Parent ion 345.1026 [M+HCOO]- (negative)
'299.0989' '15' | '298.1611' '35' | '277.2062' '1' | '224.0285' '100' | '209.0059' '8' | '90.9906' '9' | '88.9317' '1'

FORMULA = C14H18ClFN2O2
PRECURSOR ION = C15H19ClFN2O4-
NEUTRAL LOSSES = CH2O2 (formic acid from the adduct) to 299.0989
GROUPS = alcohol; urea; benzene ring; aryl fluoride; aryl chloride
SMILES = CN(CCO)C(=O)NC1CC(c2ccc(F)c(Cl)c2)C1
INSTRUMENT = Bruker timsTOF Pro 2
COLLISION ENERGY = 40 eV
CCS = 193.8
